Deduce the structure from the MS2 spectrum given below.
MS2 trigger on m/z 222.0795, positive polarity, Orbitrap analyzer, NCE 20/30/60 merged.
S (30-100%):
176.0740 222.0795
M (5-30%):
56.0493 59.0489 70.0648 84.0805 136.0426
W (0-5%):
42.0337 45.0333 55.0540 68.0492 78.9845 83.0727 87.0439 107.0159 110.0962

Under [M+H]+, neutral M equals 222.0795 - 1.0073 = 221.0722 Da.
Elemental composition C8H15NO4S (+0.2 ppm, RDBE 2), picked from 6 formulas within 5 ppm.
Here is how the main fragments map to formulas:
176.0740 C7H14NO2S+, loss of formic acid (or H2O + CO) (CH2O2)
136.0426 C4H10NO2S+, loss of C4H6O2
84.0805 C5H10N+, loss of C3H6O4S
70.0648 C4H8N+, loss of C4H8O4S
59.0489 C3H7O+, loss of C5H9NO3S
56.0493 C3H6N+, loss of C5H10O4S
42.0337 C2H4N+, loss of C6H12O4S
So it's CC(C)(C(=O)O)N1CCS(=O)(=O)CC1, which fits C8H15NO4S.
